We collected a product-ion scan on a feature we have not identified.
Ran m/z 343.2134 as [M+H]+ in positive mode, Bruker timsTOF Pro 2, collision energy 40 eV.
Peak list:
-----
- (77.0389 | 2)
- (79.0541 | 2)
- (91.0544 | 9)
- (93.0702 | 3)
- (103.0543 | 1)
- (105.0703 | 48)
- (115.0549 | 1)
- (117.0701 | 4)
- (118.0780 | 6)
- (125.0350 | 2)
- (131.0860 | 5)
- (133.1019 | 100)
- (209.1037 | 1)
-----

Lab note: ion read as [M+H]+, so M = 343.2134 - 1.0073 = 342.2061 Da.
Accurate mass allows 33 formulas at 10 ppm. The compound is C19H26N4O2 (+1.6 ppm, 9 rings plus double bonds).
Assigned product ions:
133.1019 C10H13+, loss of C9H14N4O2
131.0860 C10H11+, loss of C9H16N4O2
118.0780 C9H10+, loss of C10H17N4O2
117.0701 C9H9+, loss of C10H18N4O2
105.0703 C8H9+, loss of C11H18N4O2
91.0544 C7H7+, loss of C12H20N4O2; benzyl/tropylium
Pieces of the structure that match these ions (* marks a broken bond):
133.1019 *Cc1ccc(C(C)C)cc1
131.0860 *Cc1ccc(C(C)C)cc1
118.0780 *c1ccc(C(C)C)cc1
117.0701 *c1ccc(C(C)C)cc1
Output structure [nH]1nc(C)c(O)c1C(=O)N1CCN(Cc2ccc(C(C)C)cc2)CC1, formula C19H26N4O2.
